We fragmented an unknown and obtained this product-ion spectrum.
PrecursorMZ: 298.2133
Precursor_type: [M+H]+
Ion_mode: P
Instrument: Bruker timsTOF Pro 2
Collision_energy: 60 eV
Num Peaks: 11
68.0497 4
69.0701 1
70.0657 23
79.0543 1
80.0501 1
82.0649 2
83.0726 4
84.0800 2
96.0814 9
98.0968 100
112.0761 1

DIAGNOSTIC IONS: 84.0800 = tetrahydropyridinium (piperidine type)
FORMULA: C15H27N3O3
RDBE: 4
SMILES: N(C)C(=O)CC1(O)CCCN(C(=O)CN(CC)C2CC2)C1
